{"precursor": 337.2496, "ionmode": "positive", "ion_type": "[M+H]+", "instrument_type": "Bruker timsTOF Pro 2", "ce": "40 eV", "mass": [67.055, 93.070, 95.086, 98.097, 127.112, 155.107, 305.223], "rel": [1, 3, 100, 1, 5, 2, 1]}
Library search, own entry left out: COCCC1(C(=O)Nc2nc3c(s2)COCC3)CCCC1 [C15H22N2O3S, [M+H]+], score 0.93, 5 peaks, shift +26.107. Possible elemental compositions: C18H37ClO3 (-2.4 ppm), C19H32N2O3 (+3.1 ppm), C17H29FN6 (-4.3 ppm), C14H33ClN6O (+5.6 ppm), C13H33N6O2P (+6.1 ppm); 16 CHNOPSFCl formulas within 10 ppm. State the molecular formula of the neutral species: C19H32N2O3. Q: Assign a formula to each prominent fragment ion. 127.112 C8H15O+; 95.086 C7H11+. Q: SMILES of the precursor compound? O=C(N1CCCC(C(=O)N2CCCC2)C1)C1(CCOC)CCCC1.
